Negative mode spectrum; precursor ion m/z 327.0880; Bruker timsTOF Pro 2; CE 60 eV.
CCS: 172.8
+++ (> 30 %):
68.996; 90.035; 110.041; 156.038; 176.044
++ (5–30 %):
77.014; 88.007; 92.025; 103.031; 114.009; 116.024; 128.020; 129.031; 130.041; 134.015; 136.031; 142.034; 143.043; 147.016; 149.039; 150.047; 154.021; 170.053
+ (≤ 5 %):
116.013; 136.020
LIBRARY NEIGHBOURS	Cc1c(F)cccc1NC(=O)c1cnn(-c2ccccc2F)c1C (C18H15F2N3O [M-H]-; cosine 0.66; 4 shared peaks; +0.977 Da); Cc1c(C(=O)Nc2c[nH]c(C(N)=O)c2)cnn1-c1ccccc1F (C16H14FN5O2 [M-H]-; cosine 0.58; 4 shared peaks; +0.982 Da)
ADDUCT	[M-H]-
NEUTRAL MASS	328.0947
CANDIDATE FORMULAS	C11H16N6O4S (-0.3 ppm), C14H12F4N4O (+1.7 ppm), C11H13F5N4O2 (-1.8 ppm), C16H13FN4O3 (-5.8 ppm); 76 CHNOPSFCl formulas within 10 ppm
FORMULA	C14H12F4N4O
PRECURSOR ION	C14H11F4N4O-
SMILES	CN(CC(=O)Nc1cccc(F)c1)c1nccc(C(F)(F)F)n1
